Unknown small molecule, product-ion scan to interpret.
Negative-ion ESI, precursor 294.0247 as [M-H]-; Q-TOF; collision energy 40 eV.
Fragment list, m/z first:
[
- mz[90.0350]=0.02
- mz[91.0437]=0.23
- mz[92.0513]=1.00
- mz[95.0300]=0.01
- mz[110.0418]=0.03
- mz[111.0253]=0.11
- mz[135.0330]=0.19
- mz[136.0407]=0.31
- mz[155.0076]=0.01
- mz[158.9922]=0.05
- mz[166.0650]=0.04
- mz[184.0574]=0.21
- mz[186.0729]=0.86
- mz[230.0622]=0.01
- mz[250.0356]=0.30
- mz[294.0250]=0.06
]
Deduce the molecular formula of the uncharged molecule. C13H10FNO4S. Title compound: 4-(3-fluorobenzenesulfonamido)benzoic acid. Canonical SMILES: O=C(O)c1ccc(NS(=O)(=O)c2cccc(F)c2)cc1.
